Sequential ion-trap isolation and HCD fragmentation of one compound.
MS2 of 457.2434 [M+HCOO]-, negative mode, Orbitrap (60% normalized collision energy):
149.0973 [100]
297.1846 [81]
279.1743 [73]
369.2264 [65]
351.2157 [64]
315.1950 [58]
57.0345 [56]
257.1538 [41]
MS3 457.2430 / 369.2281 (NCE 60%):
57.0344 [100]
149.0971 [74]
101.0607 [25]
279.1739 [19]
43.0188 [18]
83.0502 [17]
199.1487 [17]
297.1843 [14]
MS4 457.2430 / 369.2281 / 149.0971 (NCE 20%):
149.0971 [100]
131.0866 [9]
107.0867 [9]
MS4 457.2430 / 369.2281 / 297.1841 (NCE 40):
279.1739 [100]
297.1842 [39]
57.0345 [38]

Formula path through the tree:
C23H37O9-, minus C3H4O3 gives C20H33O6-, minus C10H20O5 gives C10H13O-
C23H37O9-, minus C3H4O3 gives C20H33O6-, minus H8O4 gives C20H25O2-
Formula	C22H36O7
Name	Grayanotoxin i
Smiles	CC(=O)OC1C2CCC3C(C)(O)C4CC(O)C(C)(C)C4(O)C(O)CC13CC2(C)O
Reported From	Eubotryoides grayana, Rhododendron luteum, Rhododendron decorum and others
